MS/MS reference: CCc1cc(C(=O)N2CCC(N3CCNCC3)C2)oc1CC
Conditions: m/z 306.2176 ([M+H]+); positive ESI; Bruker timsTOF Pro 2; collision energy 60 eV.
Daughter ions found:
# >30%
95.086 [C7H11+], 151.076 [C9H11O2+]
# 5-30%
67.055 [C5H7+], 79.055 [C6H7+], 80.062 [C6H8+], 108.057
# <5%
77.039 [C6H5+], 78.034 [C5H4N+], 91.054 [C7H7+], 93.070 [C7H9+], 96.044 [C5H6NO+], 136.052
CCS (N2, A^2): 176.5
